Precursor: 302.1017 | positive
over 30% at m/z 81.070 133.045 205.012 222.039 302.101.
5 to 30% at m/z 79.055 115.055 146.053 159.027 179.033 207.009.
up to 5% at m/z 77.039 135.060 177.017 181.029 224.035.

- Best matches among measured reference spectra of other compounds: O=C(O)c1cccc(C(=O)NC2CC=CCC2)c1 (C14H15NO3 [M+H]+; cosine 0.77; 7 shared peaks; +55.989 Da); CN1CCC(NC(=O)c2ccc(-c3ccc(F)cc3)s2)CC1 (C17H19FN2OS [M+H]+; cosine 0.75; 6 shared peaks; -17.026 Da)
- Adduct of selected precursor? [M+H-NH3]+
- Which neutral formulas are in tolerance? C9H21ClF2N6S (+1.5 ppm), C17H19FN2OS (+2.4 ppm), C14H17F3N2O3 (+5.8 ppm); 56 CHNOPSFCl formulas within 10 ppm
- Give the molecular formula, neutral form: C17H19FN2OS
- Which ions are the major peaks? 222.039 C11H9FNOS+, 205.012 C11H6FOS+, 179.033 C10H8FS+, 81.070 C6H9+, 79.055 C6H7+
- Structure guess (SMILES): c1c(-c2ccc(F)cc2)csc1C(=O)NC1CCC(N)CC1
- Which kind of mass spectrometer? Bruker timsTOF Pro 2
- CE: 20/40/60 eV combined
- Collision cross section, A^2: 174.1
